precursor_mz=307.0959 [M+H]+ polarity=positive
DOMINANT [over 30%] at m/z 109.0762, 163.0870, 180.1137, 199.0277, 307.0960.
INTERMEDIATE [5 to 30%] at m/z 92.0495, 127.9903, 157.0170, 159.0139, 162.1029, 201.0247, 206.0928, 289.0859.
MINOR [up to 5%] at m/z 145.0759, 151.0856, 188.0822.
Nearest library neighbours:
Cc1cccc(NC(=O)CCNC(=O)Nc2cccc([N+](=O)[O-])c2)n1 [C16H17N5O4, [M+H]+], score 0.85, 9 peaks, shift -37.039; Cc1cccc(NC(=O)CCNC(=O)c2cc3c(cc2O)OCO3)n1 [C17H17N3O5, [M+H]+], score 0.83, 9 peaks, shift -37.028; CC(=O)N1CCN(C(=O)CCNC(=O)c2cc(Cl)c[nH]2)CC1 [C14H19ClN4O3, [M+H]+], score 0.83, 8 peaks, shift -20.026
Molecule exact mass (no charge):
306.0884
Provide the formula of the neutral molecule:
C14H15ClN4O2
RDBE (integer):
9
Please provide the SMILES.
O=C(CCNC(=O)c1cc(Cl)c[nH]1)NCc1ccccn1
Instrument:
Bruker timsTOF Pro 2
Collision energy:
20 eV
Collision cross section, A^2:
170.9
